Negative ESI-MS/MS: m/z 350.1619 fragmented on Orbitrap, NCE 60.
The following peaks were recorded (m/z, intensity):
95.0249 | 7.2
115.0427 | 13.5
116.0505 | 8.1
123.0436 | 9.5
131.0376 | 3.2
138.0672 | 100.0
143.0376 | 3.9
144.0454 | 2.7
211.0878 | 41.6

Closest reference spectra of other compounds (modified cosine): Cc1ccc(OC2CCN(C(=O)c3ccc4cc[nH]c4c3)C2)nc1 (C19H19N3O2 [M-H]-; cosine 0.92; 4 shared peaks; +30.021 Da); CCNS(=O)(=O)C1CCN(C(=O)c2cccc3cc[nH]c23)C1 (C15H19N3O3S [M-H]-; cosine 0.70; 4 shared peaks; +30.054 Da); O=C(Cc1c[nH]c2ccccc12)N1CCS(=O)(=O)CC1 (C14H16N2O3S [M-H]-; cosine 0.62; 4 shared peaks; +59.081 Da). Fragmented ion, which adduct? [M-H]-. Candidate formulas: C19H29NOS2 (+0.3 ppm), C19H21N5O2 (-1.0 ppm), C18H25NO6 (+2.8 ppm), C13H27Cl2N7 (-3.8 ppm); 19 CHNOPSFCl formulas within 5 ppm. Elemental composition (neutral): C19H21N5O2. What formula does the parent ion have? C19H20N5O2-. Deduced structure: CN(C)c1cncc(OC2CCN(C(=O)c3ccc4[nH]ccc4c3)C2)n1.
